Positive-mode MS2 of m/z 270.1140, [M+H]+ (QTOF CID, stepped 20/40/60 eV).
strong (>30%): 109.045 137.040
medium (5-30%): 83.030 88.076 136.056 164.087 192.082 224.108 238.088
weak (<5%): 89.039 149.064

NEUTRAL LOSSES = CH4O (methanol) to 238.088; CH2O2 (formic acid (or H2O + CO)) to 224.108
FORMULA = C13H16FNO4
SMILES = COCC(C)(NC(=O)c1cc(C)cc(F)c1)C(=O)O
